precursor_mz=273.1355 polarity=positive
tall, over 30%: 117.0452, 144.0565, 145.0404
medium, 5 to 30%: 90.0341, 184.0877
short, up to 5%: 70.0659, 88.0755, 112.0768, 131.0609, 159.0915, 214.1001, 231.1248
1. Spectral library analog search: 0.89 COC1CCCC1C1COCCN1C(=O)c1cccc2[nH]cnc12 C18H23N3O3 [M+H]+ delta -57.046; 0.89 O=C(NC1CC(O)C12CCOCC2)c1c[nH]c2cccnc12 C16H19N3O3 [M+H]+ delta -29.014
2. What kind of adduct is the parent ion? [M+H]+
3. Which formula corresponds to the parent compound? C14H16N4O2
4. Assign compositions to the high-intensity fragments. 231.1248 C12H15N4O+; 184.0877 C11H10N3+; 145.0404 C8H5N2O+; 144.0565 C8H6N3+; 117.0452 C7H5N2+
5. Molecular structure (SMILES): C1(C)(NC(=O)c2cc3cccn3cn2)CN(C(C)=O)C1
6. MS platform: Bruker timsTOF Pro 2
7. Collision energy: 40 eV
8. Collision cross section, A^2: 161.2
